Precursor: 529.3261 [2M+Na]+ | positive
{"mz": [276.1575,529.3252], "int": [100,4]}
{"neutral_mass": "253.1678", "formula": "C14H23NO3", "fragments": "276.1575 C14H23NNaO3+", "instrument": "Bruker timsTOF Pro 2", "collision_energy": "20 eV", "ccs": "235.9"}
